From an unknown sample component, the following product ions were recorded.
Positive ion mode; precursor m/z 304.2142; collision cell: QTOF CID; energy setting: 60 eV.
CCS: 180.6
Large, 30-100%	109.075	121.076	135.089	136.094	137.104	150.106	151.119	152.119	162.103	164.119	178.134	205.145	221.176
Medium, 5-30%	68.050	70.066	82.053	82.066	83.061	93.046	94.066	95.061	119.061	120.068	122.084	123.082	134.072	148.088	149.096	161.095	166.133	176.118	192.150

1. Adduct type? [M+H]+
2. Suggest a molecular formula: C16H25N5O
3. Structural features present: aniline nitrogen, urea, piperazine, pyrimidine
4. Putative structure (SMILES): Cc1cc(N2CCN(C(=O)NC3CC3)CC2)nc(C(C)C)n1
